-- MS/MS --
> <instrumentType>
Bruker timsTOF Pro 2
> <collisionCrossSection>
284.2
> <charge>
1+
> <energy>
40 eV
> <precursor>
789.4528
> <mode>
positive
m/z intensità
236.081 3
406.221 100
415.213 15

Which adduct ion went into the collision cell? [2M+Na]+. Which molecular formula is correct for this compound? C21H29N5O2. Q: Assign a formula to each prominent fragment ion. 406.221 C21H29N5NaO2+. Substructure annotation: tertiary amine; urea; benzene ring; piperazine; pyrazole. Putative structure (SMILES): Cc1ccn(-c2ccccc2CNC(=O)N2CCN(C3CCOCC3)CC2)n1.
